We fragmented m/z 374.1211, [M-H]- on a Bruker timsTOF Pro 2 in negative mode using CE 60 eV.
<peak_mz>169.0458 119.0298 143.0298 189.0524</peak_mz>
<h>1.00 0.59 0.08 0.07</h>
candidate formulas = C20H19F2NO4 (+0.4 ppm), C15H22F5NO2S (-2.0 ppm), C15H23ClFN5OS (-3.2 ppm), C14H28F2NO2PS2 (+4.4 ppm); 99 CHNOPSFCl formulas within 10 ppm
formula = C20H19F2NO4
fragments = 189.0524 C12H7F2-; 169.0458 C12H6F-
smiles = O=C(O)CN(C(=O)c1ccc(-c2ccc(F)cc2)cc1F)C1CCOCC1
